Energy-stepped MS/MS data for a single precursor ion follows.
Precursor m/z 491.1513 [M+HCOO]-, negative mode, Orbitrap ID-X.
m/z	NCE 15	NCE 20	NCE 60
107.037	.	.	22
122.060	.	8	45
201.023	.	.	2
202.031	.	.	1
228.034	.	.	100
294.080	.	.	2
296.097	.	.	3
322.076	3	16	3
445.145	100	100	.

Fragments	445.145 C23H21N6O2S-; 322.076 C16H12N5OS-
Formula	C23H22N6O2S
Smiles	COc1cccc(NC(=O)C2CCN(c3nc4ccc(-c5cncnc5)nc4s3)CC2)c1
Name	N-(3-METHOXYPHENYL)-1-[5-(PYRIMIDIN-5-YL)-[1,3]THIAZOLO[5,4-B]PYRIDIN-2-YL]PIPERIDINE-4-CARBOXAMIDE
